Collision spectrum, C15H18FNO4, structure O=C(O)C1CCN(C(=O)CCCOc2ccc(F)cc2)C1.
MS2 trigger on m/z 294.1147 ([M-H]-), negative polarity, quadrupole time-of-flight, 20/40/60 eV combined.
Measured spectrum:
mz_array: [111.0251, 294.1146, 114.0565, 182.0819, 91.0185]
intensity_array: [1.00, 0.61, 0.42, 0.14, 0.07]
assignment: ["C6H4FO-", "C15H17FNO4-", "C5H8NO2-", "C9H12NO3-", "C6H3O-"]
